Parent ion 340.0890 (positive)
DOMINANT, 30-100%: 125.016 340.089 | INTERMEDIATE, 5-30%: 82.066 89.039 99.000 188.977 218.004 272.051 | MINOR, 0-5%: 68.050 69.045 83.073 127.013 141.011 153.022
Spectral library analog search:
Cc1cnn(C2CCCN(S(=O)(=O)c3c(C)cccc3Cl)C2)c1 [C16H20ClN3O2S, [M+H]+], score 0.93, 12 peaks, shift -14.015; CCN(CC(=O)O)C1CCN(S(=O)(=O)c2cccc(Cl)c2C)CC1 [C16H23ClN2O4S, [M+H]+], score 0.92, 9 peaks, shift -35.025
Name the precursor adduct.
[M+H]+
Which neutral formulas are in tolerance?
C13H17N5O2S2 (-1.9 ppm), C13H12ClF2N7 (+1.9 ppm), C13H23ClNO3PS (-2.2 ppm), C15H18ClN3O2S (+2.6 ppm); 91 CHNOPSFCl formulas within 10 ppm
State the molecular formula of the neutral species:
C15H18ClN3O2S
Top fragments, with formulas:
218.004 C8H9ClNO2S+; 188.977 C7H6ClO2S+; 125.016 C7H6Cl+
Indicative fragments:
125.016 = chlorobenzyl
Degrees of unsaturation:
8
Q: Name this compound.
1-(2-chloro-6-methylbenzenesulfonyl)-4-(1H-imidazol-1-yl)piperidine
SMILES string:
Cc1cccc(Cl)c1S(=O)(=O)N1CCC(n2ccnc2)CC1
MS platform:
Bruker timsTOF Pro 2
CE:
20/40/60 eV combined
CCS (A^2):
176.3
